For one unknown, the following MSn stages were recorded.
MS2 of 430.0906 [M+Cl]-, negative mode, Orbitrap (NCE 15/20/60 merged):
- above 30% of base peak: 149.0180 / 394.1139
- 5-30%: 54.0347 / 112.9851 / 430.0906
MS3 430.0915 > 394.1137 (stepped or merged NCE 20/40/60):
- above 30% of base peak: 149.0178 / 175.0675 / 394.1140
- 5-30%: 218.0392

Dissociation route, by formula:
C20H18ClFN5OS- -(ClH)-> C20H17FN5OS-
1. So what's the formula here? C20H18FN5OS
2. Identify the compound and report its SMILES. Cn1nc(-c2ccc(F)cc2)cc1C(=O)NCCn1ccc(-c2ccsc2)n1
